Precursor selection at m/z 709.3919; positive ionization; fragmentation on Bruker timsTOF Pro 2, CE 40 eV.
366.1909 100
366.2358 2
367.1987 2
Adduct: [2M+Na]+
Neutral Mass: 343.2008
Formula: C18H25N5O2
Fragments: 366.1909 C18H25N5NaO2+
